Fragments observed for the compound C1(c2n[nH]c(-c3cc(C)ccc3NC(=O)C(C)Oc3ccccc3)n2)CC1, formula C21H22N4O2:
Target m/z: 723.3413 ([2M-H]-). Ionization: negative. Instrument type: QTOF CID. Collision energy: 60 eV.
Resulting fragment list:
[361.1666, 91] C21H21N4O2-,[267.1250, 100] C15H15N4O-,[213.1151, 59] C12H13N4-
Collision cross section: 273.8
